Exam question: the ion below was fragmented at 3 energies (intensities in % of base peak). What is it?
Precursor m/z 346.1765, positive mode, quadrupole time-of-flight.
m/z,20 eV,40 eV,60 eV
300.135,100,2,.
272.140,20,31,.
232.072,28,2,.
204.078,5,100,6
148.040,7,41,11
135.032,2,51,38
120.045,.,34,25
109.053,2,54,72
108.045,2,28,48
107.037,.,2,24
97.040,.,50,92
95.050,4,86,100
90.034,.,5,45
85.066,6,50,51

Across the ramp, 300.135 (C16H18N3O3+) is the base peak at the low end and 95.050 (C6H7O+) at the high end.
Note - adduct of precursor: [M+H]+
Assigned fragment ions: 300.135 C16H18N3O3+; 272.140 C15H18N3O2+; 232.072 C11H10N3O3+; 204.078 C10H10N3O2+; 148.040 C8H6NO2+; 135.032 C7H5NO2+; 120.045 C7H6NO+; 109.053 C6H7NO+
What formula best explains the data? C18H23N3O4
Resolved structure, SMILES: CCOC1(C(=O)Nc2ccc(OCc3nc(C)no3)cc2)CCCC1
Compound: 1-ethoxy-N-{4-[(3-methyl-1,2,4-oxadiazol-5-yl)methoxy]phenyl}cyclopentane-1-carboxamide
